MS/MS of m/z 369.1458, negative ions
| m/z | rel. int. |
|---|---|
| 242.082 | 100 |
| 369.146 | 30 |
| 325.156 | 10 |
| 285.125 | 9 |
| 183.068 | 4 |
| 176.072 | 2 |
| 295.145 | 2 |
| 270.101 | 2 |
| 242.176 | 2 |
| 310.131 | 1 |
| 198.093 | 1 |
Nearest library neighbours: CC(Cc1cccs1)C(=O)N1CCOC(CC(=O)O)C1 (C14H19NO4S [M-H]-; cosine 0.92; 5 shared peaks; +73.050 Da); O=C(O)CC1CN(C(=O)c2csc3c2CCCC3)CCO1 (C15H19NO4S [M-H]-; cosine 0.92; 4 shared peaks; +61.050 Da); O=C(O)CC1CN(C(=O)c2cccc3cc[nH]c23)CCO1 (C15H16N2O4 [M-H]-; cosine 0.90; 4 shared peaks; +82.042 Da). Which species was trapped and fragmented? [M-H]-. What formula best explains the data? C20H22N2O5. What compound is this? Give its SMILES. COc1ccc(Nc2ccccc2C(=O)N2CCOC(CC(=O)O)C2)cc1. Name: 2-(4-{2-[(4-methoxyphenyl)amino]benzoyl}morpholin-2-yl)acetic acid. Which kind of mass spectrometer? Bruker timsTOF Pro 2. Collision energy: 20 eV. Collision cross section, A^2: 189.4.
